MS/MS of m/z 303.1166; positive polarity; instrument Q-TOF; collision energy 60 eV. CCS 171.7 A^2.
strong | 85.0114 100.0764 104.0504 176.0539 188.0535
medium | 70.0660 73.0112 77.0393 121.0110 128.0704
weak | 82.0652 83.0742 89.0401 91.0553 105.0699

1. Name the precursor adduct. [M+H]+
2. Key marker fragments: 77.0393 = phenyl; 70.0660 = pyrrolinium (proline/pyrrolidine immonium)
3. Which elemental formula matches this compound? C16H18N2O2S
4. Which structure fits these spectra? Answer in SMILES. Cc1nc(-c2ccccc2)sc1CN1CCCC1C(=O)O
